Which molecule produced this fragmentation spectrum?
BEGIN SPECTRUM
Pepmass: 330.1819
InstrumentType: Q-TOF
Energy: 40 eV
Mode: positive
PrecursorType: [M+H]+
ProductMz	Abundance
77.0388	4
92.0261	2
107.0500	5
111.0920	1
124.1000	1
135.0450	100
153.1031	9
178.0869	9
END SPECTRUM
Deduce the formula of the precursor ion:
C18H24N3O3+
Which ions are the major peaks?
178.0869 C10H12NO2+; 153.1031 C8H13N2O+; 135.0450 C8H7O2+; 107.0500 C7H7O+; 77.0388 C6H5+
What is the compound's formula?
C18H23N3O3
RDB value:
9
Predicted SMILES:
COc1ccc(C(=O)N2CCOCC2c2c(C)nn(C)c2C)cc1
